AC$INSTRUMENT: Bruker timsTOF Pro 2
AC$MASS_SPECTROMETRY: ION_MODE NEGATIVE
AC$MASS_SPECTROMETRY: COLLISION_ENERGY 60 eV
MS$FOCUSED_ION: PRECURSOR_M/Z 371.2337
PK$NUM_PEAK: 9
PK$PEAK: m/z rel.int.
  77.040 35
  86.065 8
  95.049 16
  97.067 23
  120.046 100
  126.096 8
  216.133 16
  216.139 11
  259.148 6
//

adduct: [M-H]-
formula: C22H32N2O3
rdbe: 8
smiles: CCC1(C(=O)NCC2CCCCC2O)CCN(C(=O)c2ccccc2)CC1
